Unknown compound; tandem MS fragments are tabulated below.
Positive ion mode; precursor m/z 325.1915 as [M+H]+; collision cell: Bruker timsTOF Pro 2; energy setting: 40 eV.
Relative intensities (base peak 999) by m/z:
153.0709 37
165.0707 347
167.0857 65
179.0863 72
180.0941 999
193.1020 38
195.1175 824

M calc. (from [M+H]+): 325.1915 - 1.0073 = 324.1842 Da
Accurate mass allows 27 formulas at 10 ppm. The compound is C20H24N2O2 (+1.4 ppm, 10 rings plus double bonds).
Fragment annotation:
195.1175 C15H15+, loss of C5H10N2O2
193.1020 C15H13+, loss of C5H12N2O2
180.0941 C14H12+, loss of C6H13N2O2
179.0863 C14H11+, loss of C6H14N2O2
Taken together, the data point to Cc1cccc(C(NC(=O)N2CCC2CO)c2cccc(C)c2)c1 (C20H24N2O2).
Why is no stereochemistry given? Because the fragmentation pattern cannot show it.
